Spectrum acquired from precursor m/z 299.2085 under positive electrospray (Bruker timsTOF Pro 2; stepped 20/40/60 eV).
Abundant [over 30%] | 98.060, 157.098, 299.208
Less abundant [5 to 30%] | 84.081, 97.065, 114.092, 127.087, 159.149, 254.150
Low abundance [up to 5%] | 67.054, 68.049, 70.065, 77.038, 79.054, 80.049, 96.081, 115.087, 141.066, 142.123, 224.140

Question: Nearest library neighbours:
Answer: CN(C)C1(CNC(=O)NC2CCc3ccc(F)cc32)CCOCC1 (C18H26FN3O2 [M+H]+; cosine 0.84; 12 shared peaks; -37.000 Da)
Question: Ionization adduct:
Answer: [M+H]+
Question: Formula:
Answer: C14H26N4O3
Question: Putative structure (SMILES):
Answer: CN1CC(NC(=O)NCC2(N(C)C)CCOCC2)CC1=O
